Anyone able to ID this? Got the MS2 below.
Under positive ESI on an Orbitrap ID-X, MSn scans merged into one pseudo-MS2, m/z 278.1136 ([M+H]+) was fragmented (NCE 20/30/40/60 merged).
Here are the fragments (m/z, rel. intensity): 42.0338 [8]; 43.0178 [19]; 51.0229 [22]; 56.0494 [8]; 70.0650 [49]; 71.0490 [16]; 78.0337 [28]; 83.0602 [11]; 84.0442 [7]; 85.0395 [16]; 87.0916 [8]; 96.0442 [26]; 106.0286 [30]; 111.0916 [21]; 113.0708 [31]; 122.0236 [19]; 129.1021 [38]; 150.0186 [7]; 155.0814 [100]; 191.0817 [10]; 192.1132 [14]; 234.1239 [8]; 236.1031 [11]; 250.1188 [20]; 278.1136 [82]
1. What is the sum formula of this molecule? C13H15N3O4
2. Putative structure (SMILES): CC(=O)NC1CCN(C(=O)c2ccc(C(=O)O)nc2)C1
